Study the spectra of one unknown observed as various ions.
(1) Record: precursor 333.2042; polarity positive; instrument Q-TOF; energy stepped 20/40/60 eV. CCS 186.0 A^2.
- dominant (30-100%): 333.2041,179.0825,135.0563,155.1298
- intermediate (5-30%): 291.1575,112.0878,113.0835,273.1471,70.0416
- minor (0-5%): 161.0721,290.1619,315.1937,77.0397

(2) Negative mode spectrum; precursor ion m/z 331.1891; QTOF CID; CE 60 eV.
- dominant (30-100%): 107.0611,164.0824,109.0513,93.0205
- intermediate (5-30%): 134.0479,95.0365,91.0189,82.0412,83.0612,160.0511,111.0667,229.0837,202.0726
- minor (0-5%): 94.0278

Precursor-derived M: 332.1969 from 333.2042 as [M+H]+; 332.1964 from 331.1891 as [M-H]-.
Molecular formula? C16H24N6O2
Annotate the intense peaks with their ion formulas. from the [M-H]- precursor, 164.0824 C8H10N3O-; 109.0513 C4H5N4-; 107.0611 C6H7N2-; 83.0612 C4H7N2-; 82.0412 C3H4N3-
Q: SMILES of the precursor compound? CC1Cc2c(C(=O)N(C)Cc3nncn3C(C)C)n[nH]c2C(C)O1
